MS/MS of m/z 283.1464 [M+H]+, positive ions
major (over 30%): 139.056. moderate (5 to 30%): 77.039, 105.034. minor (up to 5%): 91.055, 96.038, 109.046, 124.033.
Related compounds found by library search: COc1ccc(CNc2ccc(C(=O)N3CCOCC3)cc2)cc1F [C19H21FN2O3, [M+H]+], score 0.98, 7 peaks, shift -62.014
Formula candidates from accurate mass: C11H20F2N2O4 (0.0 ppm), C12H24FO4P (-1.8 ppm), C14H19FN2O3 (+4.1 ppm), C11H24Cl2N4 (+4.7 ppm), C8H20FN6O2P (+7.7 ppm); 23 CHNOPSFCl formulas within 10 ppm
Formula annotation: C14H19FN2O3
Best-matching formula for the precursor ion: C14H20FN2O3+
Determine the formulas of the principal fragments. 139.056 C8H8FO+
What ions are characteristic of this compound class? 109.046 = fluorobenzyl
Give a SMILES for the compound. COc1ccc(CN2CCOC(C)C2C(N)=O)cc1F
Record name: (2R,3S)-4-[(3-fluoro-4-methoxyphenyl)methyl]-2-methylmorpholine-3-carboxamide
Which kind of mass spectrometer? Bruker timsTOF Pro 2
Which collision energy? 40 eV
CCS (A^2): 164.3
